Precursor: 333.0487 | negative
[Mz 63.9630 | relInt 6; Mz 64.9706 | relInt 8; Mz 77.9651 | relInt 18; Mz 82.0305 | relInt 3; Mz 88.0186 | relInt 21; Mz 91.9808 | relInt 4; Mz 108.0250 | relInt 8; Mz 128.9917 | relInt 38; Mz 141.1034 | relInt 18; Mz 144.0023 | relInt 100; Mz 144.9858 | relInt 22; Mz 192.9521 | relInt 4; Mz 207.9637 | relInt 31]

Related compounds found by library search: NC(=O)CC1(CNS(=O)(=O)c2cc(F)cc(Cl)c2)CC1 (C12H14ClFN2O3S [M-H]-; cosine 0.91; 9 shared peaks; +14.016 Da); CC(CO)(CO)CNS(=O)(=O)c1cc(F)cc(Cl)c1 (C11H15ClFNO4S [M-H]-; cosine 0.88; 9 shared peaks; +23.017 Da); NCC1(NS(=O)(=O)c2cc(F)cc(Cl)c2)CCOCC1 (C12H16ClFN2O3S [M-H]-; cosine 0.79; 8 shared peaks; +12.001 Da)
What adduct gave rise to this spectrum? [M-H]-
Formula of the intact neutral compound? C13H16ClFN2O3S
Product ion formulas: 207.9637 C6H4ClFNO2S-; 141.1034 C7H13N2O-; 128.9917 C6H3ClF-
Predicted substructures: lactam; sulfonamide; benzene ring; aryl fluoride; aryl chloride
Any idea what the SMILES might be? CN1CCC(CNS(=O)(=O)c2cc(F)cc(Cl)c2)CC1=O
Which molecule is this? 3-chloro-5-fluoro-N-[(1-methyl-2-oxopiperidin-4-yl)methyl]benzene-1-sulfonamide
MS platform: Bruker timsTOF Pro 2
CE: 60 eV
CCS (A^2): 174.7
